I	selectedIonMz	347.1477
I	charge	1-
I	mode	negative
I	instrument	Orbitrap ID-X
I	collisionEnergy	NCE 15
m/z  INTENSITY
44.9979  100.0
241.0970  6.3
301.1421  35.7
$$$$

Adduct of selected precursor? [M+HCOO]-
Formula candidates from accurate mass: C14H18N6O2 (+1.2 ppm), C9H21F3N6S (-1.8 ppm), C19H23FS (-3.2 ppm), C13H22F4O3 (-3.3 ppm), C13H23ClN4O2 (-4.8 ppm); 14 CHNOPSFCl formulas within 5 ppm
Formula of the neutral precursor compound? C14H18N6O2
Fragmentation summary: 301.1421 C14H17N6O2-
What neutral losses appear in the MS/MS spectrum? CH2O2 (formic acid from the adduct) to 301.1421
Report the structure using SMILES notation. CCn1nccc1CN(CCO)c1ncnc2onc(C)c12
